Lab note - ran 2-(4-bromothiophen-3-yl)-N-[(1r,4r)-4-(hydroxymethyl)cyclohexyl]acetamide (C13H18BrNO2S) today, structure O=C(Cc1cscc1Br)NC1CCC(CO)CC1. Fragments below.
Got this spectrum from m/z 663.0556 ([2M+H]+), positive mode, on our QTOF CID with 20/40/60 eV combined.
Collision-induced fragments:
strong (>30%): 332.0316 [C13H19BrNO2S+]
medium (5-30%): 219.9432 [C6H7BrNOS+]
CCS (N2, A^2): 243.4
